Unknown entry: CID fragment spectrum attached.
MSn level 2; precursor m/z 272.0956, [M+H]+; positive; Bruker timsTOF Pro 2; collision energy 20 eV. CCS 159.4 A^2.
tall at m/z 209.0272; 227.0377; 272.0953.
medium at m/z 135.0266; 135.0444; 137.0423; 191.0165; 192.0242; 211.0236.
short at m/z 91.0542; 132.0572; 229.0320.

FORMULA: C12H17NO4S
SMILES: CN(C)S(=O)(=O)c1cc(C(=O)O)ccc1C(C)C
